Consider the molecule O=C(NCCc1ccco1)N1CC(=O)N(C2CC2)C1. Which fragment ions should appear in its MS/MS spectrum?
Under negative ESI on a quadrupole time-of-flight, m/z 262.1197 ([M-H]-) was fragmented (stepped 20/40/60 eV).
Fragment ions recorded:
over 30%: 125.0715 [C6H9N2O-] | 5 to 30%: 247.0965 [C12H13N3O3-]; 149.0337; 82.0278 | up to 5%: 262.1231
CCS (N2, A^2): 166.8
